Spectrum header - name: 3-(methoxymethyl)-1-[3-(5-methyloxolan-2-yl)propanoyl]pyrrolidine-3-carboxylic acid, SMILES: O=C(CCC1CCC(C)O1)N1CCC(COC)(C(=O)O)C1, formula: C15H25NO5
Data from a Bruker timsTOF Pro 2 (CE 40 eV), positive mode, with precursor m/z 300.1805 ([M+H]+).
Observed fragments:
79.055 7
81.071 32
82.066 8
83.050 7
84.081 5
95.086 37
110.061 100
113.060 17
114.092 6
123.081 12
142.087 27
160.098 48
